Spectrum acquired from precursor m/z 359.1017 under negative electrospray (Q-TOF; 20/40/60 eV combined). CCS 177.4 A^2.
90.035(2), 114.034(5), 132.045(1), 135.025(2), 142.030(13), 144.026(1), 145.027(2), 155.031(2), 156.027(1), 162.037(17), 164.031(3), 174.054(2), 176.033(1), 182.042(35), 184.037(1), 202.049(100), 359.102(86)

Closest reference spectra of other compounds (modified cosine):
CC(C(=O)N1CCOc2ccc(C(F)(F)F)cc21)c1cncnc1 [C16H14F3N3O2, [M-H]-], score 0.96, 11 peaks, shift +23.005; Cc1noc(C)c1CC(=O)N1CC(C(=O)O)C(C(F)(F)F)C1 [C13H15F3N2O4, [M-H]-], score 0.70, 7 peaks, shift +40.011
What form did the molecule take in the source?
[M-H]-
Possible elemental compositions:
C19H15F3N2O2 (+1.1 ppm), C13H18ClFN6O3 (-6.4 ppm), C14H22ClN4O3P (-7.9 ppm), C15H22Cl2N4O2 (-8.3 ppm); 111 CHNOPSFCl formulas within 10 ppm
Based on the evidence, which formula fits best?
C19H15F3N2O2
What's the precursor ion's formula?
C19H14F3N2O2-
Report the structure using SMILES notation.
O=C(Cc1c[nH]c2ccccc12)N1CCOc2ccc(C(F)(F)F)cc21
